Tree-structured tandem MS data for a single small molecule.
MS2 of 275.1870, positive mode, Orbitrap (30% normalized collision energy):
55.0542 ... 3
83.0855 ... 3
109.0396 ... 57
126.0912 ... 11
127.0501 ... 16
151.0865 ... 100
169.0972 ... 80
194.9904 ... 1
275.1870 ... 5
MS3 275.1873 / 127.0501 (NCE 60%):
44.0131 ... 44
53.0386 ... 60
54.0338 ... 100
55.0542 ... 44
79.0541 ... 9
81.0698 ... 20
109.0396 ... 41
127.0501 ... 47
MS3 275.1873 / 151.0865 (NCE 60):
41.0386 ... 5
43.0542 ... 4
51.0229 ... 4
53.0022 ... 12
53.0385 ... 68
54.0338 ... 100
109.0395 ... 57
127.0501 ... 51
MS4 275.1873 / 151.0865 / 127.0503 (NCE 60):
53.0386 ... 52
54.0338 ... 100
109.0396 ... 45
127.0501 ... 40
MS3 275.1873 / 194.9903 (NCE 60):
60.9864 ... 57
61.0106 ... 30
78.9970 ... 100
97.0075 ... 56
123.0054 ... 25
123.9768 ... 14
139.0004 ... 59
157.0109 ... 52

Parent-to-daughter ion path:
C15H23N4O+, minus C7H12N2 gives C8H11N2O+
Q: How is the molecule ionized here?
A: [M+H]+
Q: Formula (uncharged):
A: C15H22N4O
Q: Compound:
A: 3-cyclohexyl-5-[5-methyl-1-(propan-2-yl)-1H-pyrazol-3-yl]-1,2,4-oxadiazole
Q: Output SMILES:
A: C1CCC(c2noc(-c3cc(C)n(C(C)C)n3)n2)CC1
